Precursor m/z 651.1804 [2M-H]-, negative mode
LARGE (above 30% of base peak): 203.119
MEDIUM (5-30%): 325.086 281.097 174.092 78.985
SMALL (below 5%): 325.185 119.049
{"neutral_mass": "326.0936", "formula": "C14H18N2O5S", "fragments": "325.086 C14H17N2O5S-, 203.119 C12H15N2O-, 174.092 C11H12NO-", "smiles": "CS(=O)(=O)N1CCC(NC(=O)c2ccc(C(=O)O)cc2)CC1", "instrument": "Bruker timsTOF Pro 2", "collision_energy": "60 eV", "ccs": "253.2"}
